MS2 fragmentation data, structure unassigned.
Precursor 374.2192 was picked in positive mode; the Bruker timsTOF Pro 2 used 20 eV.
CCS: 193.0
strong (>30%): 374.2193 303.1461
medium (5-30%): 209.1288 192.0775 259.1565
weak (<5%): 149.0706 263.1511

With [M+H]+ as the ion type, we get M = 374.2192 - 1.0073 = 373.2119.
Neutral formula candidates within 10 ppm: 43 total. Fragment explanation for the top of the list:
C10H29FN9O3P +1.1 ppm, 96%
C19H27N5O3 +1.4 ppm, 100%
C16H28FN5O4 -1.6 ppm, 100%
C14H28ClN9O +3.7 ppm, 100%
C13H28N9O2P +4.2 ppm, 100%
Candidate C19H27N5O3 preferred (+1.4 ppm, RDBE 9); candidates such as C16H28FN5O4 achieve the same coverage only with more heteroatom kinds.
Annotated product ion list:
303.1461 C15H19N4O3+, loss of pyrrolidine (C4H9N)
259.1565 C14H19N4O+, loss of C5H9NO2
209.1288 C11H17N2O2+, loss of C8H11N3O
192.0775 C9H10N3O2+, loss of C10H18N2O
149.0706 C8H9N2O+, loss of C11H19N3O2
Here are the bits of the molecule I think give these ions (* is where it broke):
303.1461 *C(=O)N1CCC(C(=O)N2CCCC2c2ccc(O)nn2)CC1
259.1565 *c1ccc(C2CCCN2C(=O)C2CCN(*)CC2)nn1
209.1288 *C(=O)C1CCN(C(=O)N2CCCC2)CC1
192.0775 *C(=O)N1CCCC1c1ccc(O)nn1
Compound: 6-{1-[1-(pyrrolidine-1-carbonyl)piperidine-4-carbonyl]pyrrolidin-2-yl}pyridazin-3-ol. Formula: C19H27N5O3. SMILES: O=C(N1CCCC1)N1CCC(C(=O)N2CCCC2c2ccc(O)nn2)CC1.
